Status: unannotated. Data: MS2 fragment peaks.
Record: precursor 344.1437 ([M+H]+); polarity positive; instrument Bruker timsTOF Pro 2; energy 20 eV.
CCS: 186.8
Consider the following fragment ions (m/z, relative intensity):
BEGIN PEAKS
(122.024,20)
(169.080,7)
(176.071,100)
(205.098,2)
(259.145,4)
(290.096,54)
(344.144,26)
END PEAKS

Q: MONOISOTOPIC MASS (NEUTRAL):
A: 343.1354
Q: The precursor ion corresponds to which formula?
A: C18H22N3O2S+
Q: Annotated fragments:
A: 290.096 C14H16N3O2S+, 259.145 C15H19N2O2+, 176.071 C10H10NO2+, 169.080 C8H13N2S+, 122.024 C6H4NO2+
Q: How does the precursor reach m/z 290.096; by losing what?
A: C4H6
Q: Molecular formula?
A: C18H21N3O2S
Q: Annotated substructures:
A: amide; pyridine; piperidine; thiazole
Q: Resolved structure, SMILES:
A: O=C(c1ccc(OCC2CC2)nc1)N1CCCCC1c1nccs1
